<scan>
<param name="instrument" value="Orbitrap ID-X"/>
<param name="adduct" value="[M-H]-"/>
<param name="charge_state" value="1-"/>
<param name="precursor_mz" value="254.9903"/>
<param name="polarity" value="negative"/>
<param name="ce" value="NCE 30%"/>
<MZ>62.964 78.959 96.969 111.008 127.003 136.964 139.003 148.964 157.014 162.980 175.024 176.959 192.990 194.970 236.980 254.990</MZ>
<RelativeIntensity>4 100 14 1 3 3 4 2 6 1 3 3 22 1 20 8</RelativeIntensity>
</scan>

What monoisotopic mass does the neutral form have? 255.9984. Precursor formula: C6H8O9P-. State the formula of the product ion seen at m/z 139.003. C6H3O4-. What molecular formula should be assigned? C6H9O9P. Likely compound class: Dihydrofurans / Furanones. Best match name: L-Ascorbic acid 2-phosphate. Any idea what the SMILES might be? O=C1OC(C(O)CO)C(O)=C1OP(=O)(O)O.
